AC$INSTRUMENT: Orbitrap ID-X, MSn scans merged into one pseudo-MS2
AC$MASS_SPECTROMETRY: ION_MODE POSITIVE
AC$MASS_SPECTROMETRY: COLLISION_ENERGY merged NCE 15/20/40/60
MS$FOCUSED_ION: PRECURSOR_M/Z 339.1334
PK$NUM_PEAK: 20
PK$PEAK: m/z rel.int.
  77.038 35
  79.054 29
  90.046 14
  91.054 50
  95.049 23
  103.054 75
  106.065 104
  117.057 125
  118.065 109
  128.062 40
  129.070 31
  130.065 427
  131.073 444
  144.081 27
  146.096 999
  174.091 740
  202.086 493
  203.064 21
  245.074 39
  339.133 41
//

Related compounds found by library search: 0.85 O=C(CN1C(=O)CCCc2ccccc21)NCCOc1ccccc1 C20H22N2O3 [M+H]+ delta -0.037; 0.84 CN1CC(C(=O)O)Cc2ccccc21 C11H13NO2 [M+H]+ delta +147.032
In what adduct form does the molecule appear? [M+H]+
Molecular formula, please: C19H18N2O4
What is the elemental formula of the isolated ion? C19H19N2O4+
Annotate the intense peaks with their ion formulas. 202.086 C12H12NO2+; 174.091 C11H12NO+; 146.096 C10H12N+
Functional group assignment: amide, lactam, benzene ring
In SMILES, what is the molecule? CC1(C)C(=O)N(CC(=O)Nc2ccc3c(c2)OCO3)c2ccccc21
What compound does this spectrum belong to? N-(2H-1,3-BENZODIOXOL-5-YL)-2-(3,3-DIMETHYL-2-OXO-2,3-DIHYDRO-1H-INDOL-1-YL)ACETAMIDE
